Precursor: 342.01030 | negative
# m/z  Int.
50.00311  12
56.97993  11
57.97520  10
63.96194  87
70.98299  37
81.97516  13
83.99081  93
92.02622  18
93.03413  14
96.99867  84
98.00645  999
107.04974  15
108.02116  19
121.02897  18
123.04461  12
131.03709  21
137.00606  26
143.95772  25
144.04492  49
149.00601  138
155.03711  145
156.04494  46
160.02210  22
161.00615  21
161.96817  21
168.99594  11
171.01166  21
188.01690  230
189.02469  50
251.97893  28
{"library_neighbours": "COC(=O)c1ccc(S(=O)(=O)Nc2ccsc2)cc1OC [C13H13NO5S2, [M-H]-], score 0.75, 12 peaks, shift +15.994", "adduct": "[M-H]-", "candidate_formulas": "C13H13NO6S2 (-2.5 ppm), C17H11ClNO3P (+3.1 ppm), C13H10FNO7S (+4.0 ppm); 52 CHNOPSFCl formulas within 5 ppm", "formula": "C13H13NO6S2", "fragments": "98.00645 C4H4NS-, 96.99867 C4H3NS-, 63.96194 O2S-", "smiles": "COc1cc(S(=O)(=O)Nc2ccsc2)cc(C(=O)O)c1OC", "instrument": "Orbitrap ID-X", "collision_energy": "NCE 60%"}
